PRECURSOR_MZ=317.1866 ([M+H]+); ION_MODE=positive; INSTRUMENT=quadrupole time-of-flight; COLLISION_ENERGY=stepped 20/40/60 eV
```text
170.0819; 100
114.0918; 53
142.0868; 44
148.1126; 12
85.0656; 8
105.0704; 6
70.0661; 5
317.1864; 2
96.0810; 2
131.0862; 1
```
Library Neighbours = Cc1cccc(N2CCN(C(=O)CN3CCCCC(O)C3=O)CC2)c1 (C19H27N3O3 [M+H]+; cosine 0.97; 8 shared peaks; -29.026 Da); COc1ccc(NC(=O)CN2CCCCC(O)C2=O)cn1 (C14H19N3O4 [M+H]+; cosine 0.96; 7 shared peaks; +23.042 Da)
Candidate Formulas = C11H24N8OS (-0.2 ppm), C9H26FN6O3P (+1.6 ppm), C18H24N2O3 (+2.0 ppm), C16H29O4P (-3.2 ppm), C16H21FN6 (-5.8 ppm); 24 CHNOPSFCl formulas within 10 ppm
Formula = C18H24N2O3
Smiles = O=C(CN1CCCCC(O)C1=O)N1CCCc2ccccc2C1
